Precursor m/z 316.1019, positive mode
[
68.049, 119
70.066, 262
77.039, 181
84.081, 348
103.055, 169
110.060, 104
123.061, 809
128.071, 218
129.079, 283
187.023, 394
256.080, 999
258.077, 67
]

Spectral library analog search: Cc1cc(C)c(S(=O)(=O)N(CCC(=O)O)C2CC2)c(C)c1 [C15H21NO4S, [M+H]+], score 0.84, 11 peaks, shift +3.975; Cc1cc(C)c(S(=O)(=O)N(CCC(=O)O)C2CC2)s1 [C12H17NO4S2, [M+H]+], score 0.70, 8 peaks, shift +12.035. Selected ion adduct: [M+H]+. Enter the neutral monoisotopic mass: 315.0941. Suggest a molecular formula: C14H18FNO4S. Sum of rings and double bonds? 6. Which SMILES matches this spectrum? Cc1cc(F)cc(C)c1S(=O)(=O)N(CCC(=O)O)C1CC1. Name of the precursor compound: 3-(N-cyclopropyl-4-fluoro-2,6-dimethylbenzenesulfonamido)propanoic acid. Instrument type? Bruker timsTOF Pro 2. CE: 20/40/60 eV combined. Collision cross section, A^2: 159.3.
